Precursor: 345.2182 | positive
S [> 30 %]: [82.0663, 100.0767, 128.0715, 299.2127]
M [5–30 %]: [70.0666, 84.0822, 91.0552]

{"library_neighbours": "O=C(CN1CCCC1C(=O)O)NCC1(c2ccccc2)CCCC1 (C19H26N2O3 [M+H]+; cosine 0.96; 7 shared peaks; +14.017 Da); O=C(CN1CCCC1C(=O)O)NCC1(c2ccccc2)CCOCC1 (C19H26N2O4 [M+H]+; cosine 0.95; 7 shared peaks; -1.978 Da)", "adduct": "[M+H]+", "neutral_mass": "344.2100", "candidate_formulas": "C15H31F3N2OS (0.0 ppm), C20H28N2O3 (+2.7 ppm), C18H27F3N2O (+9.8 ppm); 27 CHNOPSFCl formulas within 10 ppm", "formula": "C20H28N2O3", "fragments": "299.2127 C19H27N2O+; 128.0715 C6H10NO2+; 100.0767 C5H10NO+", "smiles": "O=C(CN1CCCC1C(=O)O)NCC1(c2ccccc2)CCCCC1", "instrument": "Bruker timsTOF Pro 2", "collision_energy": "40 eV", "ccs": "185.6"}
